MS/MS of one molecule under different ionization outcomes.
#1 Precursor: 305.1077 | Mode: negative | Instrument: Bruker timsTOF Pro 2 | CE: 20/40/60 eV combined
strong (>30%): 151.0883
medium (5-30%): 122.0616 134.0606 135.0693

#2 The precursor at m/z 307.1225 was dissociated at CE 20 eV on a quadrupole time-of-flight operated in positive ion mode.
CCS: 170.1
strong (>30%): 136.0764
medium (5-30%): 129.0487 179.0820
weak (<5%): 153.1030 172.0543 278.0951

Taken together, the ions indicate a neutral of 306.1150 from 305.1077 as [M-H]-, 306.1152 from 307.1225 as [M+H]+.
{"formula": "C14H18N4O2S", "fragments": "from the [M-H]- precursor, 151.0883 C8H11N2O-; 134.0606 C8H8NO-; 122.0616 C7H8NO-", "smiles": "Cc1cc(C)c(CNC(=O)NCc2cnc(C)s2)c(=O)[nH]1"}
